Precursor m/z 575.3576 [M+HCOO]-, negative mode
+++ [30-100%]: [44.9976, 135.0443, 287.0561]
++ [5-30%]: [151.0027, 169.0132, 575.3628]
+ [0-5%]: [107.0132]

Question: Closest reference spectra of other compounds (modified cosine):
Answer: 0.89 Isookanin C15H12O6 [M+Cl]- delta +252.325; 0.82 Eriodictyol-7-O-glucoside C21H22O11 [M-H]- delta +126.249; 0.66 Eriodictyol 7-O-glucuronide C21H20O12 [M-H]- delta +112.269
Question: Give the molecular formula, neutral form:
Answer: C32H50O6
Question: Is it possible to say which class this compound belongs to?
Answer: Lipids and lipid-like molecules / Prenol lipids
Question: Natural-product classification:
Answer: Terpenoids > Triterpenoids > Fusidane triterpenoids
Question: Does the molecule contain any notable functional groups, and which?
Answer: ester, ketone, alcohol, steroid-type tetracycle
Question: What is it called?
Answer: Alisol F 24-acetate
Question: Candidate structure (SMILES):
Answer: CC(=O)OC(C1CC(C)C2=C3CC(O)C4C5(C)CCC(=O)C(C)(C)C5CCC4(C)C3(C)CC2O1)C(C)(C)O
Question: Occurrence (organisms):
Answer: Phellodendron amurense
Question: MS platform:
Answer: Orbitrap ID-X
Question: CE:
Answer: NCE 15/20/60 merged
